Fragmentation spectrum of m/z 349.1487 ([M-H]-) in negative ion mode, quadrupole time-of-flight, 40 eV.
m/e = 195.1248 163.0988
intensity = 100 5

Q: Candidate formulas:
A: C17H20F2N4O2 (+1.6 ppm), C11H23ClN8O3 (-6.2 ppm), C15H28ClN2O3P (+9.6 ppm); 62 CHNOPSFCl formulas within 10 ppm
Q: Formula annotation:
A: C17H20F2N4O2
Q: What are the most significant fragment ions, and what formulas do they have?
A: 195.1248 C9H15N4O-, 163.0988 C8H11N4-
Q: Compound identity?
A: 2-(2,5-difluorophenyl)-1-{2-[3-(methoxymethyl)-1H-1,2,4-triazol-5-yl]piperidin-1-yl}ethan-1-one
Q: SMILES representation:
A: COCc1n[nH]c(C2CCCCN2C(=O)Cc2cc(F)ccc2F)n1
